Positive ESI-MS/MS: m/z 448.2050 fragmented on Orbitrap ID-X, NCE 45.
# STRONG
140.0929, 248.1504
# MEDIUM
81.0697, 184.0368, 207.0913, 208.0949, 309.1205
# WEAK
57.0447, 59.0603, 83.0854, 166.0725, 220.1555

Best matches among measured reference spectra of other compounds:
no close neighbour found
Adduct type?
[M+H]+
Possible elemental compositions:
C10H26F5N9O5 (0.0 ppm), C23H27F2N3O4 (+1.7 ppm), C21H24F3N7O (-3.8 ppm); 82 CHNOPSFCl formulas within 5 ppm
Which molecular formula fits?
C21H24F3N7O
Predicted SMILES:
n1c(NC)nc(C)nc1NC1CCCC(C(=O)NCc2ccc(C#N)cc2C(F)(F)F)C1
